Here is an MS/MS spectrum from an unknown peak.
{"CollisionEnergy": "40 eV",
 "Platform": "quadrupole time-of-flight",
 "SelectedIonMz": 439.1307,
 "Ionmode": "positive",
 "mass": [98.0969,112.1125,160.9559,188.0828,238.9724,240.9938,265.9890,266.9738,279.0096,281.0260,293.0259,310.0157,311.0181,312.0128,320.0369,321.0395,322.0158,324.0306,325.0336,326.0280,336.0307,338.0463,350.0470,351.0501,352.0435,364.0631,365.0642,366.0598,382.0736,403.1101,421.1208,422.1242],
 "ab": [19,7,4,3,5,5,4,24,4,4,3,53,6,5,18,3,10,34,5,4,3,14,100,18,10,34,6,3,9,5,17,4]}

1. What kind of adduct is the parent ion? [M+H]+
2. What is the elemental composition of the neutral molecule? C20H24Cl2N4O3
3. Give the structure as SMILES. CC(C)(O)CN1CCN(C(=O)c2ccc(Oc3cccc(Cl)c3Cl)nn2)CC1C
